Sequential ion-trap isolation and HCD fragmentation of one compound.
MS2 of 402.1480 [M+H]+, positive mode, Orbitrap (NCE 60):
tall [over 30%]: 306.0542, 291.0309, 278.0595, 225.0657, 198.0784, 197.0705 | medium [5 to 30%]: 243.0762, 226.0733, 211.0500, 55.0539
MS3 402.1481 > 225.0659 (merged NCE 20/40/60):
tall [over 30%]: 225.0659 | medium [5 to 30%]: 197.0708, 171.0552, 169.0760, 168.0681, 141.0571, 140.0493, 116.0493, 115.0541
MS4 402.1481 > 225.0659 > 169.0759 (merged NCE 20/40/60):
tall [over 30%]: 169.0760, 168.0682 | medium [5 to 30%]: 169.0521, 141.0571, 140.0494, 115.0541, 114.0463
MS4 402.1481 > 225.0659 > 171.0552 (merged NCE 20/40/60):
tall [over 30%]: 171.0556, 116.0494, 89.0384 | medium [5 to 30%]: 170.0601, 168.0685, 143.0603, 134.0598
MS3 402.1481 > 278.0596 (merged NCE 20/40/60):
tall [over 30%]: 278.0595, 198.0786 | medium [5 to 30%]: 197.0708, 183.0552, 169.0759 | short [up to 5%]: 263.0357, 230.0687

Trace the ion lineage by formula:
C20H24N3O4S+ -(C7H15NO2S)-> C13H9N2O2+ -(C2O2)-> C11H9N2+
C20H24N3O4S+ -(C7H15NO2S)-> C13H9N2O2+ -(C3H2O)-> C10H7N2O+
C20H24N3O4S+ -(C8H12O)-> C12H12N3O3S+
{"formula": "C20H23N3O4S", "smiles": "CN1C(=O)c2cc(S(=O)(=O)NC3CCCCCC3)ccc2Oc2cccnc21", "name": "N-cycloheptyl-11-methyl-10-oxo-10,11-dihydropyrido[3,2-b][1,4]benzoxazepine-8-sulfonamide"}
